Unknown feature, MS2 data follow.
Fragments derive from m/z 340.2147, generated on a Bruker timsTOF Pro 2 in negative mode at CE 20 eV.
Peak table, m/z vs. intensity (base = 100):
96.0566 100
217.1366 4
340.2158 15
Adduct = [M-H]-
Formula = C19H27N5O
Smiles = CCc1nncn1CCNC(=O)NC(C)c1ccc2c(c1)CCCC2
